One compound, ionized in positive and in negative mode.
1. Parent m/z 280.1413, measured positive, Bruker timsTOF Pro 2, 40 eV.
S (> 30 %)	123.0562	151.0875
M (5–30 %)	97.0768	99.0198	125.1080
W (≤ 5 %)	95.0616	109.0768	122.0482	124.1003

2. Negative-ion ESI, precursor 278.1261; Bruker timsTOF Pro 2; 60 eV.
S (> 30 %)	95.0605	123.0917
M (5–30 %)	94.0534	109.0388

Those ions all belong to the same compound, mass 279.1340 from 280.1413 as [M+H]+; 279.1334 from 278.1261 as [M-H]-.
Molecular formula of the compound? C12H17N5O3
Which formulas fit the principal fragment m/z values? from the [M-H]- precursor, 123.0917 C7H11N2-, 95.0605 C5H7N2-, 94.0534 C5H6N2-
Compound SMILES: CCn1nc(C)c(C(=O)N(C)Cc2noc(O)n2)c1C
